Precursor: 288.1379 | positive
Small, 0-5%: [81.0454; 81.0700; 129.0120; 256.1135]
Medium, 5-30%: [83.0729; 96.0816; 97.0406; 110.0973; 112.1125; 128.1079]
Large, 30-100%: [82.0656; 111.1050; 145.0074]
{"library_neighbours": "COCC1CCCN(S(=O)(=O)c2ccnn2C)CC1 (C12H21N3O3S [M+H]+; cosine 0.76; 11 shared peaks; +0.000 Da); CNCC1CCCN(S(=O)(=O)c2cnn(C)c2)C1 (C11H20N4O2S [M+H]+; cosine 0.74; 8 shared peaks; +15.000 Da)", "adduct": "[M+H]+", "formula": "C12H21N3O3S", "fragments": "145.0074 C4H5N2O2S+, 111.1050 C7H13N+, 82.0656 C5H8N+", "smiles": "COCC1CCCN(S(=O)(=O)c2cnn(C)c2)CC1", "instrument": "Bruker timsTOF Pro 2", "collision_energy": "40 eV", "ccs": "159.4"}
